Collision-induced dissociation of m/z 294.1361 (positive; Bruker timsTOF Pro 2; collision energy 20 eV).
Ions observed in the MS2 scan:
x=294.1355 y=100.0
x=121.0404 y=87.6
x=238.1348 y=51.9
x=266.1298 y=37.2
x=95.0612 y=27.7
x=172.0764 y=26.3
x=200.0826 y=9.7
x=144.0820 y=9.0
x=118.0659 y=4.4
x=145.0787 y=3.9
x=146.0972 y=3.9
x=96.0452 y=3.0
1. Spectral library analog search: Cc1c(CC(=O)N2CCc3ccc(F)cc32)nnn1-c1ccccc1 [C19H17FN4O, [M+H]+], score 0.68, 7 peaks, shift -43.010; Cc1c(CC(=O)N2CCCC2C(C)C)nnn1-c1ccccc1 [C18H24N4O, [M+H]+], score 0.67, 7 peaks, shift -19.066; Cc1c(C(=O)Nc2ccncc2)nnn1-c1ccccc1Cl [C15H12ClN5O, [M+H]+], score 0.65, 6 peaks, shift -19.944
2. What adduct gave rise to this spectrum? [M+H]+
3. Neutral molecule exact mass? 293.1277
4. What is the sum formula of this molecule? C16H15N5O
5. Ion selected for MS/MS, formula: C16H16N5O+
6. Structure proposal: Cc1c(CC(=O)Nc2ccncc2)nnn1-c1ccccc1
